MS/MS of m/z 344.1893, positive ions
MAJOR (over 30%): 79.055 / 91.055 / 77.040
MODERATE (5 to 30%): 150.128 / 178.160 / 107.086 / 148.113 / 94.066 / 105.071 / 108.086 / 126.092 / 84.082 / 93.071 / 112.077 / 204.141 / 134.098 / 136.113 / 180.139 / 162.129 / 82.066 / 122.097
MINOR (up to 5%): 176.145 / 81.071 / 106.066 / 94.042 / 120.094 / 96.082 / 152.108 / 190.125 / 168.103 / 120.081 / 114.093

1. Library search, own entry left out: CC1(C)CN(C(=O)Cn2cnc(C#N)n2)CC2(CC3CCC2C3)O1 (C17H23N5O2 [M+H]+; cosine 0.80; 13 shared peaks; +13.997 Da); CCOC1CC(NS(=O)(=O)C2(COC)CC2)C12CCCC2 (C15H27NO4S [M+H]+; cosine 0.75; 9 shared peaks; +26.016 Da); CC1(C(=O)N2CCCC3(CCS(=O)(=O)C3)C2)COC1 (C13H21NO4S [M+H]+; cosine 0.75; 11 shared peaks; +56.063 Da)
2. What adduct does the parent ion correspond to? [M+H]+
3. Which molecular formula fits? C17H29NO4S
4. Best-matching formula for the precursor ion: C17H30NO4S+
5. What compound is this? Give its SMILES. CC(C)S(=O)(=O)CC(=O)N1CC(C)(C)OC2(CC3CCC2C3)C1
6. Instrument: Bruker timsTOF Pro 2
7. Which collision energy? 60 eV
8. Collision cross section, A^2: 179.3
